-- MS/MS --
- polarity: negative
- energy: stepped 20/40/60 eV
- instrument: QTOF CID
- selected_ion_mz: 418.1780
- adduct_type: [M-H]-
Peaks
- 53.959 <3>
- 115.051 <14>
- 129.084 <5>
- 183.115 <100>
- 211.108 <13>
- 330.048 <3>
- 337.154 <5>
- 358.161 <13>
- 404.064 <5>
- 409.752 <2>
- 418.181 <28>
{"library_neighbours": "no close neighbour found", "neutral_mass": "419.1856", "candidate_formulas": "C21H26FN3O5 (-0.9 ppm), C14H32ClFN5O4P (-2.8 ppm), C16H30Cl2F3N5 (+5.3 ppm); 126 CHNOPSFCl formulas within 10 ppm", "formula": "C21H26FN3O5", "precursor_ion": "C21H25FN3O5-", "smiles": "COC(=O)C(O)C1CCN(C(=O)C(Cc2c[nH]c3cc(F)ccc23)NC(C)=O)CC1"}
